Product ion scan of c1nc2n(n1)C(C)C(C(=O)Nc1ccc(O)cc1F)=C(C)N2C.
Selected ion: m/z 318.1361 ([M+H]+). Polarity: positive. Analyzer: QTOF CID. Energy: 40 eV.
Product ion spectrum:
94.0661	11
122.0721	13
123.0679	10
135.0670	16
136.0862	23
137.0955	19
148.0752	20
149.0805	57
163.0988	44
176.0698	27
177.0779	17
191.0936	100
CCS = 178.2
